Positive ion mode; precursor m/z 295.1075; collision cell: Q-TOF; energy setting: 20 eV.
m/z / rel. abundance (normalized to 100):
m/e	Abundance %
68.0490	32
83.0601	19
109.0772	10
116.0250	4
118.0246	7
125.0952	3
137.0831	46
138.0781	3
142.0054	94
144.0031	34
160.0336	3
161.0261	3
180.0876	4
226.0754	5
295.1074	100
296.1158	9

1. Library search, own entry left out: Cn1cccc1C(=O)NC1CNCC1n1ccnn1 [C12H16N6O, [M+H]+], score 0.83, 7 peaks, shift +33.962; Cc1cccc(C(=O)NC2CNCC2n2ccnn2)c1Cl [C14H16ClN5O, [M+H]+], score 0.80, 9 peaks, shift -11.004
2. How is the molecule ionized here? [M+H]+
3. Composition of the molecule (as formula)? C12H15ClN6O
4. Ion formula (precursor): C12H16ClN6O+
5. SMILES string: Cn1cc(Cl)cc1C(=O)NC1CNCC1n1ccnn1
6. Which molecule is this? 4-chloro-1-methyl-N-[(3R,4S)-4-(1H-1,2,3-triazol-1-yl)pyrrolidin-3-yl]-1H-pyrrole-2-carboxamide
